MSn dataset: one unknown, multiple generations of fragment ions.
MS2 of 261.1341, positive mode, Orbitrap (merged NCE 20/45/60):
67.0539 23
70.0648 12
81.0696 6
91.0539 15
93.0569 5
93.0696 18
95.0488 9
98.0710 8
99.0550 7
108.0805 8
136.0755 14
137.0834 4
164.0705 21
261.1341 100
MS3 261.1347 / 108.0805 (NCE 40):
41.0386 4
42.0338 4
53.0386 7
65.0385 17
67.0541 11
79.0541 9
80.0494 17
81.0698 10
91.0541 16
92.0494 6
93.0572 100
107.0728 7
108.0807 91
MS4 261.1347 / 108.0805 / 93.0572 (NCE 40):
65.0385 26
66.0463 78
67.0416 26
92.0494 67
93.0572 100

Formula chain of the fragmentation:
C13H17N4O2+, minus C6H7N3O2 gives C7H10N+, minus CH3 gives C6H7N+
ADDUCT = [M+H]+
FORMULA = C13H16N4O2
NAME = 2-hydroxy-N-(1-methyl-1H-pyrazol-5-yl)-6-(propan-2-yl)pyridine-4-carboxamide
SMILES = CC(C)c1cc(C(=O)Nc2ccnn2C)cc(=O)[nH]1
